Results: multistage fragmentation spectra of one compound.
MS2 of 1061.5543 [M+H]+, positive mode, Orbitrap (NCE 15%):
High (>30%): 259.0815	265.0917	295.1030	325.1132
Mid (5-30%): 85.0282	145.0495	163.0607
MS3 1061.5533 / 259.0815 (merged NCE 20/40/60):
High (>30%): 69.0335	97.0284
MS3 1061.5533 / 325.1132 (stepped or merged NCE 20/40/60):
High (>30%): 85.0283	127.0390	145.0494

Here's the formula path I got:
C52H85O22+, minus C41H70O15 gives C11H15O7+
C52H85O22+, minus C40H64O12 gives C12H21O10+
Question: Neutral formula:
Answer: C52H84O22
Question: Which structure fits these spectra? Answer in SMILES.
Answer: CC1(C)CCC2(C(=O)O)C(O)CC3(C)C(=CCC4C5(C)CCC(OC6OC(COC7OCC(O)C(O)C7OC7OCC(O)C(O)C7O)C(O)C(O)C6OC6OC(CO)C(O)C(O)C6O)C(C)(C)C5CCC43C)C2C1
